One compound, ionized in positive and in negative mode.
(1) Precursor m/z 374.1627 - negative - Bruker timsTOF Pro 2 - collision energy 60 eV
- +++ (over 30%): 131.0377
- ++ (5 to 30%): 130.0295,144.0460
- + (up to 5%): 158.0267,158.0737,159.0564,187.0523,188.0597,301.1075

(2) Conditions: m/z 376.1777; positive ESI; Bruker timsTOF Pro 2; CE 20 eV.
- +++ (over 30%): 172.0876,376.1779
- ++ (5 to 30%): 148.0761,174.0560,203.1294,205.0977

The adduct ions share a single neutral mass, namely 375.1700 from 374.1627 as [M-H]-, 375.1704 from 376.1777 as [M+H]+.
{"formula": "C21H21N5O2", "fragments": "from the [M+H]+ precursor, 205.0977 C11H13N2O2+; 203.1294 C11H15N4+; 174.0560 C10H8NO2+; 172.0876 C10H10N3+; 148.0761 C9H10NO+", "smiles": "COc1ccc2cc(C(=O)N(C)C(C)c3ccc(-n4cncn4)cc3)[nH]c2c1"}
